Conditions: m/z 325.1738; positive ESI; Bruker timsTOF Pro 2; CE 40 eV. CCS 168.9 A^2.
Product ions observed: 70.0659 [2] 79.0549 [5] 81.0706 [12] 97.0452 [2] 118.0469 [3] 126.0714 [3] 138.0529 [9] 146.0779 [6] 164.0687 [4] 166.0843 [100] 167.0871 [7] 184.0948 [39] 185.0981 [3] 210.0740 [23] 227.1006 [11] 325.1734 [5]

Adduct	[M+H]+
Neutral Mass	324.1661
Precursor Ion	C14H24F3N2O3+
Fragments	210.0740 C8H11F3NO2+; 184.0948 C7H13F3NO+; 166.0843 C7H11F3N+
Formula	C14H23F3N2O3
Rdbe	3
Groups	alcohol; urea; piperidine; trifluoromethyl
Smiles	CCC1OCCC1NC(=O)N1CCC(C(F)(F)F)C(CO)C1
